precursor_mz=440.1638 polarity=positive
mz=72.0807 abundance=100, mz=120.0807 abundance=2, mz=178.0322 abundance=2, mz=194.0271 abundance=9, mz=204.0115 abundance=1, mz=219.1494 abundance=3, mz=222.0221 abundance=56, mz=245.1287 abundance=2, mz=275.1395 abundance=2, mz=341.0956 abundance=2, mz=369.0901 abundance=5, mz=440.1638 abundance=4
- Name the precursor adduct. [M+H]+
- Formulas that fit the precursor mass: C23H25N3O4S (-0.1 ppm), C12H25ClF3N7O5 (+1.7 ppm), C11H25F3N7O6P (+2.1 ppm), C12H27F2N5O8S (+3.8 ppm); 101 CHNOPSFCl formulas within 5 ppm
- What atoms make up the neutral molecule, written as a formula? C23H25N3O4S
- Which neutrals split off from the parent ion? C4H9N (pyrrolidine) to 369.0901
- Connectivity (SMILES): O=C(NC(Cc1ccccc1)C(=O)N1CCCC1)C(O)C(O)c1nc2ccccc2s1
- Which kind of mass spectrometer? Orbitrap ID-X
- Collision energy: 20% (normalized)
